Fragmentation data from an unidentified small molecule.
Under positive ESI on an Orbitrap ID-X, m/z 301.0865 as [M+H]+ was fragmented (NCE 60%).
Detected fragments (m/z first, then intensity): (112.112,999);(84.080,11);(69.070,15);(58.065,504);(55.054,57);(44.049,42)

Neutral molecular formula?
C14H18Cl2N2O
Output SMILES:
O=C(CN1CCCCCC1)Nc1cc(Cl)cc(Cl)c1
